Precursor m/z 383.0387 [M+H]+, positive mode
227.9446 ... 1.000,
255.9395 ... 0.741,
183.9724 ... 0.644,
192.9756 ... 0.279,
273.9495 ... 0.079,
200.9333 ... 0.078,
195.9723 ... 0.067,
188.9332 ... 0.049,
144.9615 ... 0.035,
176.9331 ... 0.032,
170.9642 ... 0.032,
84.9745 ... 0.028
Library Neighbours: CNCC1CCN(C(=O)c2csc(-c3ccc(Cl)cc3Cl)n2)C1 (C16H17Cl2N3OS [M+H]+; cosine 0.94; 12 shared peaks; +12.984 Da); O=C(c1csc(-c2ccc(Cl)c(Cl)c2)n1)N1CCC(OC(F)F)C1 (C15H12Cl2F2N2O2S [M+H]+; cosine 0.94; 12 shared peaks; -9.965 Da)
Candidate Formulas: C17H16Cl2N2O2S (+1.2 ppm), C15H6N6O7 (+4.3 ppm), C20H12ClFN2OS (-7.5 ppm); 209 CHNOPSFCl formulas within 10 ppm
Formula: C17H16Cl2N2O2S
Fragments: 255.9395 C10H4Cl2NOS+; 227.9446 C9H4Cl2NS+; 192.9756 C9H4ClNS+
Smiles: O=C(c1csc(-c2ccc(Cl)c(Cl)c2)n1)N1CC2CCC(O)C2C1
Instrument: Bruker timsTOF Pro 2
Collision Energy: 60 eV
Ccs: 189.4
